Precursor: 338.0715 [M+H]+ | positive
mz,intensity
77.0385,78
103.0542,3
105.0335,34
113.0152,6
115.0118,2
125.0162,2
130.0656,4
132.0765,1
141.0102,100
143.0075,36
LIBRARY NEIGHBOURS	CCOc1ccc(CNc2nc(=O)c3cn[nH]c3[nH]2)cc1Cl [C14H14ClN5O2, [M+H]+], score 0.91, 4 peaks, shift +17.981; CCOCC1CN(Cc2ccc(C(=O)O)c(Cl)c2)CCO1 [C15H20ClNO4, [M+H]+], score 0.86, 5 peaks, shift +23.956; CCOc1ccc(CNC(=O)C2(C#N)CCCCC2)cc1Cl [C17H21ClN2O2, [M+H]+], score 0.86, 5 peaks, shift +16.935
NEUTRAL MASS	337.0636
CANDIDATE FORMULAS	C17H17Cl2NO2 (+1.7 ppm), C16H17ClNO3P (+2.3 ppm), C9H16N5O5PS (+9.6 ppm); 96 CHNOPSFCl formulas within 10 ppm
FORMULA	C17H17Cl2NO2
DIAGNOSTIC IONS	77.0385 = phenyl
RDBE	9
SMILES	Clc1ccc(C2CN(Cc3cccc(O)c3Cl)CCO2)cc1
NAME	2-chloro-3-{[(2S)-2-(4-chlorophenyl)morpholin-4-yl]methyl}phenol
INSTRUMENT	Bruker timsTOF Pro 2
COLLISION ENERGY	60 eV
CCS	178.7
